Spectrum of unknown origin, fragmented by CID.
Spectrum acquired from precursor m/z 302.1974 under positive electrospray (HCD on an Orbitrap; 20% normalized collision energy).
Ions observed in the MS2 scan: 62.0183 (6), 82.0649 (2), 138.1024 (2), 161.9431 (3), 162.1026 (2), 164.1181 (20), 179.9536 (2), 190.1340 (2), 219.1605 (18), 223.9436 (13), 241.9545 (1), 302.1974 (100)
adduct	[M+H]+
fragments	219.1605 C12H19N4+, 164.1181 C9H14N3+
formula	C16H23N5O
groups	tertiary amine, piperazine, pyrimidine
smiles	Cc1nc(C)c(C)c(N2CCN(Cc3cc(C)on3)CC2)n1
name	2,4,5-trimethyl-6-{4-[(5-methyl-1,2-oxazol-3-yl)methyl]piperazin-1-yl}pyrimidine
